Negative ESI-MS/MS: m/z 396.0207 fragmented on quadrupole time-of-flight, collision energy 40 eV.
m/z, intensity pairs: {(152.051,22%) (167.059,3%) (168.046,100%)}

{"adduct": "[M-H]-", "formula": "C19H12ClN3O3S", "smiles": "O=S1(=O)c2cccc3cccc(c23)N1Cc1nc(-c2ccc(Cl)cc2)no1"}
